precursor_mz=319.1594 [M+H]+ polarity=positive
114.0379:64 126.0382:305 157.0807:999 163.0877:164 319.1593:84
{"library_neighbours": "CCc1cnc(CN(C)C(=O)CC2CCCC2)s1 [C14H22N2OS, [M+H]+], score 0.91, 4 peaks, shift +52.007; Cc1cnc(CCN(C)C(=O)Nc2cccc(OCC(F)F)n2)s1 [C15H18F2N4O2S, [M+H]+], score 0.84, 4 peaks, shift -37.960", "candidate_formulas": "C12H25ClF2N2O3 (-0.2 ppm), C16H22N4OS (+2.2 ppm), C15H27ClN2OS (-3.6 ppm), C17H23N2O2P (+7.6 ppm), C13H18N8O2 (-9.9 ppm); 34 CHNOPSFCl formulas within 10 ppm", "formula": "C16H22N4OS", "name": "3-[(5-ethyl-1,3-thiazol-2-yl)methyl]-3-methyl-1-[2-(6-methylpyridin-3-yl)ethyl]urea", "smiles": "CCc1cnc(CN(C)C(=O)NCCc2ccc(C)nc2)s1", "instrument": "Bruker timsTOF Pro 2", "collision_energy": "20 eV", "ccs": "169.2"}
